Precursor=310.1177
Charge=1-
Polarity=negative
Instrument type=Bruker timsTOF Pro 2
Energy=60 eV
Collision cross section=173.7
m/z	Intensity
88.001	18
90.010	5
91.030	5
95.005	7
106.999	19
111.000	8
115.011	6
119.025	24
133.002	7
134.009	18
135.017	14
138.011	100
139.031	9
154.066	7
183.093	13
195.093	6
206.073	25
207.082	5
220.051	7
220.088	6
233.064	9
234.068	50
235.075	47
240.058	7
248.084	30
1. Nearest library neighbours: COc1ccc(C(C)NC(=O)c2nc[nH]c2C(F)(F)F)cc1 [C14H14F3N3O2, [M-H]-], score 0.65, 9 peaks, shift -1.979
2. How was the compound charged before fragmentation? [M-H]-
3. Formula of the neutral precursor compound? C15H16F3N3O
4. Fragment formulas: 206.073 C13H8N3-; 138.011 C5HFN3O-; 135.017 C4H2F3N2-; 134.009 C4HF3N2-; 119.025 C6H3N2O-
5. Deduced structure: Cc1cccc(C(C)NC(=O)c2nc[nH]c2C(F)(F)F)c1C
